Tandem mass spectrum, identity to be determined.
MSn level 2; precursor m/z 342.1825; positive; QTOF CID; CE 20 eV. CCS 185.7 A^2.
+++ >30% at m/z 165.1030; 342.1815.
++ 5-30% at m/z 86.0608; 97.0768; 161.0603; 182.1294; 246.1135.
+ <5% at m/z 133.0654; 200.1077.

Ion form [M+H]+; neutral M computed as 342.1825 - 1.0073 = 341.1752.
Even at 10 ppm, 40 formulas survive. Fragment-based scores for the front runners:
C12H23N9OS +1.7 ppm, 100%
C19H23N3O3 +3.8 ppm, 100%
C13H24N7O2P +6.8 ppm, 100%
C12H20FN9O2 +8.3 ppm, 100%
Tie-break: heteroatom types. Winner C19H23N3O3 (+3.8 ppm, RDBE 10); runner-up C12H23N9OS needs more element kinds.
Peak-by-peak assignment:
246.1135 C14H16NO3+, loss of C5H8N2
165.1030 C9H13N2O+, loss of C10H11NO2
161.0603 C10H9O2+, loss of C9H15N3O
97.0768 C5H9N2+, loss of C14H15NO3
86.0608 C4H8NO+, loss of C15H16N2O2
Bond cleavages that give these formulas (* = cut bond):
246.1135 *C(C)CC(=O)NC1CC(C(=O)O)c2ccccc21
165.1030 *C(=O)CC(C)n1nc(C)cc1C
161.0603 *C1CC(C(=O)O)c2ccccc21
97.0768 *n1nc(C)cc1C
Best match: Cc1cc(C)n(C(C)CC(=O)NC2CC(C(=O)O)c3ccccc32)n1 [C19H23N3O3]
FYI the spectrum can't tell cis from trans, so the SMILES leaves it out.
